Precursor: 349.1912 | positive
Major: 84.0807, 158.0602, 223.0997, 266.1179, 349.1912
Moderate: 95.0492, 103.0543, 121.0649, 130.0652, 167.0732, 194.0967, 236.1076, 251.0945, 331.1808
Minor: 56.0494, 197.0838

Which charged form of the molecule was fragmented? [M+H]+
Elemental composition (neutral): C22H24N2O2
Predicted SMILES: COc1ccc(-c2cc(C(O)C3CCCCN3)c3ccccc3n2)cc1
Which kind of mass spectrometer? Orbitrap ID-X, MSn scans merged into one pseudo-MS2
Which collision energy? stepped or merged NCE 15/20/30/40/60
